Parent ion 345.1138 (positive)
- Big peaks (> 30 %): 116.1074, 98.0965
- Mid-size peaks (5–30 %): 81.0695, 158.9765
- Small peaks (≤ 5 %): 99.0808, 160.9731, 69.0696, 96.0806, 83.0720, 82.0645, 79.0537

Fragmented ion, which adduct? [M+H]+
Elemental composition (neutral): C16H22Cl2N2O2
Formula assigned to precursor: C16H23Cl2N2O2+
Anyone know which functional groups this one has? alcohol; urea; benzene ring; pyrrolidine; aryl chloride
Can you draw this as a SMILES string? CC1CCN(C(=O)NCCCc2ccc(Cl)cc2Cl)C1CO
Which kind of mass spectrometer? Bruker timsTOF Pro 2
Energy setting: 40 eV
CCS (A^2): 172.3
